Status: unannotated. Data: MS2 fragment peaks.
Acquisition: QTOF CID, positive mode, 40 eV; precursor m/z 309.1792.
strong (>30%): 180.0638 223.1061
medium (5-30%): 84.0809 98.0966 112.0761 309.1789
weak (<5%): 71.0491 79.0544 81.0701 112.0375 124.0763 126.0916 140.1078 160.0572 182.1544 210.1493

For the [M+H]+ case the neutral comes to 309.1792 - 1.0073 = 308.1719 Da.
22 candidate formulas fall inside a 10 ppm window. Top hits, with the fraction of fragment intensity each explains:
C10H25N6O3P -2.1 ppm, 99%
C14H23F3N2O2 +2.5 ppm, 100%
C12H20N8O2 +3.3 ppm, 100%
C16H24N2O4 -5.5 ppm, 98%
Fragments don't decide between C14H23F3N2O2 and C12H20N8O2 here. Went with C14H23F3N2O2 (+2.5 ppm, RDBE 3).
What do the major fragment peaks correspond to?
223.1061 C9H14F3N2O+, loss of C5H10O
182.1544 C11H20NO+, loss of C3H4F3NO
180.0638 C7H9F3NO+, loss of C7H15NO
112.0761 C6H10NO+, loss of C8H14F3NO
98.0966 C6H12N+, loss of C8H12F3NO2
84.0809 C5H10N+, loss of C9H14F3NO2; tetrahydropyridinium (piperidine type)
81.0701 C6H9+, loss of C8H15F3N2O2
The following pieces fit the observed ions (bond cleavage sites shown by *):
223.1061 *CN1CCCC(C(=O)NCC(F)(F)F)C1
182.1544 *C1CCCN(CCC2CCCO2)C1
98.0966 *CN1CCCC(*)C1
84.0809 *C1CCCN(*)C1
Record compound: 1-[2-(oxolan-2-yl)ethyl]-N-(2,2,2-trifluoroethyl)piperidine-3-carboxamide [C14H23F3N2O2] O=C(NCC(F)(F)F)C1CCCN(CCC2CCCO2)C1
